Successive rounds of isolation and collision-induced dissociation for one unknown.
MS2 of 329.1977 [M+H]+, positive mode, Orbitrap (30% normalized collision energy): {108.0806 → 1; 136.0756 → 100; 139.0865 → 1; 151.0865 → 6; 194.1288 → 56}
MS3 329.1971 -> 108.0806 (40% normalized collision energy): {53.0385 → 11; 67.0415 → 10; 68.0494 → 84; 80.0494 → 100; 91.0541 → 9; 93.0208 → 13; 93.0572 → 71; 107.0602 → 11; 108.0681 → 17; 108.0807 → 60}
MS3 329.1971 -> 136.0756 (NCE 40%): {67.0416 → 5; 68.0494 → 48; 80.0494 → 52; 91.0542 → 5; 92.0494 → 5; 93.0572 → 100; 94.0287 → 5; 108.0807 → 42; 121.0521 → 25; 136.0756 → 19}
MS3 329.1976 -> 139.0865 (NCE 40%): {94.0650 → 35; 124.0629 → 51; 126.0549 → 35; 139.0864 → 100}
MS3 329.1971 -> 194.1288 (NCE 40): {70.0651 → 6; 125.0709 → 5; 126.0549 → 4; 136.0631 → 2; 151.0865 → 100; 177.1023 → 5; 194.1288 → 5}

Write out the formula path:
C18H25N4O2+ -(C11H15N3O2)-> C7H10N+
C18H25N4O2+ -(C10H15N3O)-> C8H10NO+
C18H25N4O2+ -(C11H14N2O)-> C7H11N2O+
C18H25N4O2+ -(C8H9NO)-> C10H16N3O+
Write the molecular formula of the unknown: C18H24N4O2
Compound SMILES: COc1ccnc(N2CCN(C(=O)c3cc[nH]c3C(C)C)CC2)c1
